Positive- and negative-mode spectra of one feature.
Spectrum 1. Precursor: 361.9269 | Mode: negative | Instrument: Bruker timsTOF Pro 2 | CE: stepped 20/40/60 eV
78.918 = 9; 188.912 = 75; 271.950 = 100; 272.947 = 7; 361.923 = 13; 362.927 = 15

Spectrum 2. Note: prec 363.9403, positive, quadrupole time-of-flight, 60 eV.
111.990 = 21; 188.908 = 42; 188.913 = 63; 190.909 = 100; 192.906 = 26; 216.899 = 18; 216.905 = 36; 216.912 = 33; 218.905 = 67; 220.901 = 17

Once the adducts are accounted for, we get 362.9342 from 361.9269 as [M-H]-; 362.9330 from 363.9403 as [M+H]+.
{"formula": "C12H11BrClNO3S", "fragments": "from the [M+H]+ precursor, 216.905 C7H3BrClO+, 188.908 C6H3BrCl+", "smiles": "O=C(NC1(C(=O)O)CCSC1)c1ccc(Br)cc1Cl"}
